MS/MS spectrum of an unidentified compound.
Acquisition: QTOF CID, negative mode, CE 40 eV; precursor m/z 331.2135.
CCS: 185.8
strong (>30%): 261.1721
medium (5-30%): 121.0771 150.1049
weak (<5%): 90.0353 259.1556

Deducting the [M-H]- adduct from the precursor gives 331.2135 + 1.0073 = 332.2208 Da.
Formula: C18H28N4O2, -1.4 ppm, RDBE 7 (one of 13 candidates at 10 ppm).
Main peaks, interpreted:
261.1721 C14H21N4O-, loss of C4H6O
150.1049 C8H12N3-, loss of C10H15NO2
121.0771 C7H9N2-, loss of C11H18N2O2
90.0353 C6H4N-, loss of C12H23N3O2
Verdict: N1(C(=O)CCC)CCCCC1C(=O)NCc1ccnc(N(C)C)c1 (formula C18H28N4O2).
